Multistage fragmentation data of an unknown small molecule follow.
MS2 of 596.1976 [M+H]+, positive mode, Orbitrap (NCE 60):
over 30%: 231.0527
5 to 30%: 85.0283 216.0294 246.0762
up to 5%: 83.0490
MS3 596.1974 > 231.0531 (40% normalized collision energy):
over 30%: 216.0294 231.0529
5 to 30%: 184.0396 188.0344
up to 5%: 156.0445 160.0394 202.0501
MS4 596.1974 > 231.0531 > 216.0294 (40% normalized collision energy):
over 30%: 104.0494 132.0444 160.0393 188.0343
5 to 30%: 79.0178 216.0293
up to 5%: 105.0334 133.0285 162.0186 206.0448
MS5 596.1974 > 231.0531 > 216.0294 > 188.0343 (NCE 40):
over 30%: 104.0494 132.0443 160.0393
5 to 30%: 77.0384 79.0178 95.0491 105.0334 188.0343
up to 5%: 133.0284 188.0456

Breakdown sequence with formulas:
C27H34NO14+ -(C15H25O10)-> C12H9NO4+ -(CH3)-> C11H6NO4+ -(CO)-> C10H6NO3+
Suggest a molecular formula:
C27H33NO14
What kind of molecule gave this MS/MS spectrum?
Organooxygen compounds / Carbohydrates and carbohydrate conjugates
Name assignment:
Haplosidine
Assigned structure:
COc1c2ccoc2nc2c(OC)c(OC3OC(C)C(O)C(OC4OC(CO)C(O)C(O)C4O)C3OC(C)=O)ccc12
Which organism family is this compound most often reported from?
Rutaceae
